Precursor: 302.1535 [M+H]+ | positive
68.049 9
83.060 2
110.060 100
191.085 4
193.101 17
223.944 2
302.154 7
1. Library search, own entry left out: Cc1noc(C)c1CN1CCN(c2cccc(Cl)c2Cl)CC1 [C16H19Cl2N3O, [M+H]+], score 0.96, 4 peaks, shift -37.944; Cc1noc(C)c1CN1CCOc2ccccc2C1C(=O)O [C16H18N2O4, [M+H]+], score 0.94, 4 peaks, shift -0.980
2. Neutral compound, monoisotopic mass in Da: 301.1460
3. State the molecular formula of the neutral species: C13H23N3O3S
4. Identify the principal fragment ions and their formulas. 193.101 C7H17N2O2S+, 191.085 C7H15N2O2S+, 110.060 C6H8NO+, 68.049 C4H6N+
5. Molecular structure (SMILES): CCCS(=O)(=O)N1CCN(Cc2c(C)noc2C)CC1
6. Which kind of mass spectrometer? Orbitrap ID-X
7. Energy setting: NCE 20%
